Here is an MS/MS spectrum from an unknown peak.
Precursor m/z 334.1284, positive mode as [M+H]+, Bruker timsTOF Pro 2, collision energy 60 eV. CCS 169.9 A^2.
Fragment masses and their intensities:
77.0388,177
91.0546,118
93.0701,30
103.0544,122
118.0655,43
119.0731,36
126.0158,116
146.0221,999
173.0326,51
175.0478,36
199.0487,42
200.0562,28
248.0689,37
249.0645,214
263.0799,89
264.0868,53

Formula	C16H14F3N5
Smiles	FC(F)(F)c1ccnc(NCc2cccc(Cn3cncn3)c2)c1
